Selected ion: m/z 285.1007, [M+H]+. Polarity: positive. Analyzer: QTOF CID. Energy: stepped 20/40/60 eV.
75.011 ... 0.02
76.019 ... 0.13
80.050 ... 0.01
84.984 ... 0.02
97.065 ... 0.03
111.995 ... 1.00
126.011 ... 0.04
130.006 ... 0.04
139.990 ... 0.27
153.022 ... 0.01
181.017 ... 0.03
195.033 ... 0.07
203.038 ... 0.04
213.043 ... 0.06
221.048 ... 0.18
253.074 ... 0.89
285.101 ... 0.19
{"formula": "C13H17ClN2O3", "fragments": "253.074 C12H14ClN2O2+, 221.048 C11H10ClN2O+, 139.990 C6H3ClNO+, 111.995 C5H3ClN+, 76.019 C5H2N+", "smiles": "COCC1CC(OC)CN1C(=O)c1ccc(Cl)cn1"}
